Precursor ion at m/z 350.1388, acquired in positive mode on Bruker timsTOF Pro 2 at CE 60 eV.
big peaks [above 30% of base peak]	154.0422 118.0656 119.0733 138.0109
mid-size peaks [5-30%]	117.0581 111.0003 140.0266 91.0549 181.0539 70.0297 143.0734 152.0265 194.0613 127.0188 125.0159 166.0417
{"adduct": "[M+H]+", "formula": "C16H20ClN5O2", "smiles": "Cc1noc(CCNC(=O)N2CCN(c3ccccc3Cl)CC2)n1"}
